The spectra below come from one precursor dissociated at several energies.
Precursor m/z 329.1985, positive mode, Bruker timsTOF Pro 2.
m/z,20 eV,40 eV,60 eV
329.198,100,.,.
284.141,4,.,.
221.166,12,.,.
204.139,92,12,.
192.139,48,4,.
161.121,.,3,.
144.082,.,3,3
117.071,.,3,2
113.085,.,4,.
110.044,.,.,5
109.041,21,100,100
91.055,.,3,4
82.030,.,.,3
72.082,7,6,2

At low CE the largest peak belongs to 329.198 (C18H25N4O2+); by high CE, 109.041 (C5H5N2O+) is largest.
ADDUCT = [M+H]+
FRAGMENTS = 221.166 C13H21N2O+; 204.139 C13H18NO+; 192.139 C12H18NO+; 109.041 C5H5N2O+
FORMULA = C18H24N4O2
SMILES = CCN1CCOC(CNC(=O)c2cn[nH]c2C)C1c1ccccc1
